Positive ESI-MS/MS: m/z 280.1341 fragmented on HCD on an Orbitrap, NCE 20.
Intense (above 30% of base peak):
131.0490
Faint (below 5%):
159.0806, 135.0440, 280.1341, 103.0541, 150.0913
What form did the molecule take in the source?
[M+H-H2O]+
Which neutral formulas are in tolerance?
C18H19NO3 (+3.0 ppm), C8H20FN7O2S (-3.1 ppm), C8H17F2N7O3 (+4.4 ppm); 13 CHNOPSFCl formulas within 5 ppm
Molecular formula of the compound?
C18H19NO3
Double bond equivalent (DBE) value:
10
Groups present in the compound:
amide; alcohol; methoxy; benzene ring
Tentative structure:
COc1ccc(C(O)CNC(=O)C=Cc2ccccc2)cc1
Name:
(-)-aegeline
In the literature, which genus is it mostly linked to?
Aegle
